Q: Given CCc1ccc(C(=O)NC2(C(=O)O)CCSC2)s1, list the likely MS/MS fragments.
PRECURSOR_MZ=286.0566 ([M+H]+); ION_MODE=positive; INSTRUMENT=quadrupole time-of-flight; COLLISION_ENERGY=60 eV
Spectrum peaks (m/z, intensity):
mzs = np.array([69.9881,77.0391,78.0467,85.0109,94.9955,96.0034,111.0269,123.9983,139.0220])
intensities = np.array([27,141,59,57,83,703,129,570,1000])
ion = ["C3H2S+","","","C4H5S+","C5H3S+","C5H4S+","C6H7S+","C6H4OS+","C7H7OS+"]
